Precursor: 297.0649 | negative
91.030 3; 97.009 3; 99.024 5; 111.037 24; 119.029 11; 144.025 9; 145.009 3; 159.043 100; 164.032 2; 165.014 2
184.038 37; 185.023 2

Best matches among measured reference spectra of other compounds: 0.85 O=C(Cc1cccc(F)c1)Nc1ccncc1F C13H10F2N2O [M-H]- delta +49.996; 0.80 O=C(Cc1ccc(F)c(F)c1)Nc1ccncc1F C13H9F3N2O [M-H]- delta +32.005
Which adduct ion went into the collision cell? [M-H]-
Which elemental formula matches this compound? C14H10F4N2O
Assign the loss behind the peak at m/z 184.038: C5H4FNO
In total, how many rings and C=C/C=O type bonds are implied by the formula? 9
Which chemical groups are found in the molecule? amide; benzene ring; pyridine; trifluoromethyl; aryl fluoride
Inferred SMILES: O=C(Cc1cccc(C(F)(F)F)c1)Nc1ccncc1F
Instrument: Bruker timsTOF Pro 2
Collision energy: 60 eV
Collision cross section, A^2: 163.1
